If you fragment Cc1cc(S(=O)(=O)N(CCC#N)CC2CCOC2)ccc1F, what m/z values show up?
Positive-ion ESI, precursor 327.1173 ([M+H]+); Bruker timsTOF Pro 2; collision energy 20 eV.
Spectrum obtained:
S, over 30%: 173.007 [C7H6FO2S+]	327.118 [C15H20FN2O3S+]	137.108 [C8H13N2+]	85.065 [C5H9O+]
M, 5 to 30%: 216.050 [C9H11FNO2S+]	83.061 [C4H7N2+]	109.045 [C7H6F+]	255.060 [C11H12FN2O2S+]	114.092 [C6H12NO+]	286.091 [C13H17FNO3S+]	243.060 [C10H12FN2O2S+]	202.034 [C8H9FNO2S+]	96.081 [C6H10N+]	175.004	123.092 [C7H11N2+]
W, up to 5%: 137.051
CCS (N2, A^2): 169.7
